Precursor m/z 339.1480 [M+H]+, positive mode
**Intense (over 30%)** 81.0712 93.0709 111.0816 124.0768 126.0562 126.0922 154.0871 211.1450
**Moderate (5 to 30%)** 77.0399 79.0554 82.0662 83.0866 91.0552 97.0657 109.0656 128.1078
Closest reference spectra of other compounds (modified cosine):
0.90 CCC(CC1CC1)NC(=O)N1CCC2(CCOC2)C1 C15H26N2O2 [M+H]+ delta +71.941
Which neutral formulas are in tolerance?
C14H26O7S (+2.4 ppm), C17H23ClN2O3 (+3.0 ppm), C16H23N2O4P (+3.5 ppm), C20H19FN2O2 (-6.9 ppm), C14H27ClN2O3S (-7.0 ppm); 54 CHNOPSFCl formulas within 10 ppm
State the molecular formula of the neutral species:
C17H23ClN2O3
Which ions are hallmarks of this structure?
77.0399 = phenyl
Annotation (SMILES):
CC(CNC(=O)N1CCC2(CCOC2)C1)Oc1ccc(Cl)cc1
Instrument:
Bruker timsTOF Pro 2
Collision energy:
40 eV
CCS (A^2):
186.6
